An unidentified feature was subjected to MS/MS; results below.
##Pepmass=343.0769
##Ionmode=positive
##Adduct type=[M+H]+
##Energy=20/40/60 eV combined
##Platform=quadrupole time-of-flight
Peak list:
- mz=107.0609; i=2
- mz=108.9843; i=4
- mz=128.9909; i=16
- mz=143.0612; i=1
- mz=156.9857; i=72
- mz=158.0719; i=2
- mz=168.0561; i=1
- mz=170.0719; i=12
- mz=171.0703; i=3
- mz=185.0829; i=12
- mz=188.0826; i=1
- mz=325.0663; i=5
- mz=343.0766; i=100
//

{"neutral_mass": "342.0684", "precursor_ion": "C17H13ClFN4O+", "formula": "C17H12ClFN4O", "name": "2-chloro-6-fluoro-N-{4-[(pyrimidin-2-yl)amino]phenyl}benzamide", "smiles": "O=C(Nc1ccc(Nc2ncccn2)cc1)c1c(F)cccc1Cl"}
